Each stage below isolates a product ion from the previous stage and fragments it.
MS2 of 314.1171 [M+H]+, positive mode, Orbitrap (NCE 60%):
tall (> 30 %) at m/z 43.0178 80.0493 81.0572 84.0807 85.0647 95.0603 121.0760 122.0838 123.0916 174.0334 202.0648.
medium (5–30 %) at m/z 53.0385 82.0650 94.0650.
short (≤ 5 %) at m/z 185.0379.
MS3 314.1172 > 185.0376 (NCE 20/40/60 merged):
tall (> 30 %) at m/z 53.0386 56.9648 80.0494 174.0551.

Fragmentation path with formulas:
C13H20N3O4S+ -(C6H11NO2)-> C7H9N2O2S+
{"formula": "C13H19N3O4S", "smiles": "O=S(=O)(c1cc(C2CC2)nn1C)N1CCCC1(C)C(=O)O"}
